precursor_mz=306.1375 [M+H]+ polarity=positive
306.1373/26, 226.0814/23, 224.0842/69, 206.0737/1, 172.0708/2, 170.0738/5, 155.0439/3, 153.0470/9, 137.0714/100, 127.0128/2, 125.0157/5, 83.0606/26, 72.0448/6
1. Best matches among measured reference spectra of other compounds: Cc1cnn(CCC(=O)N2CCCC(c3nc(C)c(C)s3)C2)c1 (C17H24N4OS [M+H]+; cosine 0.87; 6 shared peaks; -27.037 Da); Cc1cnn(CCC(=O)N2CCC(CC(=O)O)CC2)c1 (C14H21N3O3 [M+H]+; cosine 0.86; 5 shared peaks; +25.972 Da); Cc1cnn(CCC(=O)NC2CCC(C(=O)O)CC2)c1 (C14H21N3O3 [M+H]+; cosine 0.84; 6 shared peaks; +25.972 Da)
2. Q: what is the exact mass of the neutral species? 305.1295
3. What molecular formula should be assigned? C16H20ClN3O
4. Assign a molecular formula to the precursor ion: C16H21ClN3O+
5. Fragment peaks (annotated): 224.0842 C12H15ClNO+, 137.0714 C7H9N2O+, 83.0606 C4H7N2+
6. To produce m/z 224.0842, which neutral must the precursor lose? C4H6N2
7. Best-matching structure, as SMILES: Cc1cnn(CCC(=O)NC(C)Cc2cccc(Cl)c2)c1
8. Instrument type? Bruker timsTOF Pro 2
9. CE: 20 eV
10. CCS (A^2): 167.5
